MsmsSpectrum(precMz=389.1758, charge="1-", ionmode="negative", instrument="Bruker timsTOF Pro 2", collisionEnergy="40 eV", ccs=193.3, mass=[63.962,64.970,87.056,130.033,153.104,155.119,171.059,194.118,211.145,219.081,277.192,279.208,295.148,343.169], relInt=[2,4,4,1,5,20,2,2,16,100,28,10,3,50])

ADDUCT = [M+HCOO]-
CANDIDATE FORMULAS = C16H28N2O4S (+1.8 ppm), C12H27F2N4O3P (-3.7 ppm), C14H27F3N2O2S (+8.9 ppm); 50 CHNOPSFCl formulas within 10 ppm
FORMULA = C16H28N2O4S
GROUPS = amide; sulfone
SMILES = CC(NC(=O)CC1CCCCC1)C(=O)NCC1CCS(=O)(=O)C1
